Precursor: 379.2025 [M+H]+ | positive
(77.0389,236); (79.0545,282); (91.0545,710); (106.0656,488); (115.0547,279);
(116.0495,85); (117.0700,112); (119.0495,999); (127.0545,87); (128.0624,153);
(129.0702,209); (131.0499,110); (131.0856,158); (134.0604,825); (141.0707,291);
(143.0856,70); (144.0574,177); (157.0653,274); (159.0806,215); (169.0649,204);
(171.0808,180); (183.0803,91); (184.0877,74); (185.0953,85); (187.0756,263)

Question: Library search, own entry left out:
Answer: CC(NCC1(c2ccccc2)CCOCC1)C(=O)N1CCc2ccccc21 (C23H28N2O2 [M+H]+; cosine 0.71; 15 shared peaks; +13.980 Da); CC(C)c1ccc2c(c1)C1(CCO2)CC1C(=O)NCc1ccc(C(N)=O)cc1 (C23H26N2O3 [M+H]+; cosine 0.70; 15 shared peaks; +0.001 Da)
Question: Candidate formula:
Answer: C23H26N2O3
Question: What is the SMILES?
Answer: CC(C)c1ccc2c(c1)C1(CCO2)CC1C(=O)NCc1cccc(C(N)=O)c1
Question: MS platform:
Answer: Bruker timsTOF Pro 2
Question: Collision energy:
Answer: 60 eV
Question: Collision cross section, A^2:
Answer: 189.8
